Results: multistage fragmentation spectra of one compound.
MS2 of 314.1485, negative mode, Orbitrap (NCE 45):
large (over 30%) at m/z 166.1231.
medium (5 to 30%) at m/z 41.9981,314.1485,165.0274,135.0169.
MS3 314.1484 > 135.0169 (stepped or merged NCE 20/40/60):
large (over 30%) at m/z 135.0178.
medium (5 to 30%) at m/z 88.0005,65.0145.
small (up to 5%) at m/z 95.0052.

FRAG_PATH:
C15H19F3N3O- -(C11H17NO)-> C4H2F3N2-
Identify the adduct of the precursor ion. [M-H]-. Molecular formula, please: C15H20F3N3O. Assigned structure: O=C(NCc1ncc(C(F)(F)F)[nH]1)C1CC1C1CCCCC1.
